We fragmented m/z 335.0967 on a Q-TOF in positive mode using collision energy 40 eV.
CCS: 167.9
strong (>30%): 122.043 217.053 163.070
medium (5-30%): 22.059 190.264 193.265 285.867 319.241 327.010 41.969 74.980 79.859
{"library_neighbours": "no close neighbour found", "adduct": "[M+H]+", "formula": "C14H17ClF2N2O3", "precursor_ion": "C14H18ClF2N2O3+", "fragments": "122.043 C4H6F2NO+", "name": "1-[2-(8-chloro-2,3-dihydro-1,4-benzodioxin-6-yl)ethyl]-3-(2,2-difluoroethyl)-3-methylurea", "smiles": "CN(CC(F)F)C(=O)NCCc1cc(Cl)c2c(c1)OCCO2"}
